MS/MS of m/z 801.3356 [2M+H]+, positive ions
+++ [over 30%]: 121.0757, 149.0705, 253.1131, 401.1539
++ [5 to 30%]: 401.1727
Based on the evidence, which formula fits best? C22H20N6O2
Q: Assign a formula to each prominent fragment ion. 401.1727 C22H21N6O2+, 121.0757 C7H9N2+
Inferred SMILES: O=C(Nc1ccccc1)Nc1ccc(-c2noc(C3CCc4cn[nH]c4C3)n2)cc1
MS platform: Bruker timsTOF Pro 2
CE: 40 eV
CCS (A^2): 278.7
